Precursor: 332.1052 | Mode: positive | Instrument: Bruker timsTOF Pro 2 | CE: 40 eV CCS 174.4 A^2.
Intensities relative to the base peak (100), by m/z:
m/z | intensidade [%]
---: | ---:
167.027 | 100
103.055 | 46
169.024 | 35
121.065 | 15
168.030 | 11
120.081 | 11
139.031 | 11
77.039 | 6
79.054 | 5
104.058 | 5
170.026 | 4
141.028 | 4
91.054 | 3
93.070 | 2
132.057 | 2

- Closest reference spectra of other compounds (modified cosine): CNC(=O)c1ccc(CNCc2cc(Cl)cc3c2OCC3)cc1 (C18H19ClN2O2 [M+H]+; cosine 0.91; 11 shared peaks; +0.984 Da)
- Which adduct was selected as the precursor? [M+H]+
- Candidate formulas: C10H20Cl2FN5O2 (+0.3 ppm), C9H20ClFN5O3P (+0.9 ppm), C18H18ClNO3 (+1.2 ppm); 70 CHNOPSFCl formulas within 10 ppm
- From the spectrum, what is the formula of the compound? C18H18ClNO3
- Determine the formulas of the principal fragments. 167.027 C9H8ClO+, 121.065 C8H9O+, 103.055 C8H7+
- Notable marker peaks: 91.054 = benzyl/tropylium, 77.039 = phenyl
- Best-matching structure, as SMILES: O=C(Cc1cc(Cl)cc2c1OCC2)NC(CO)c1ccccc1
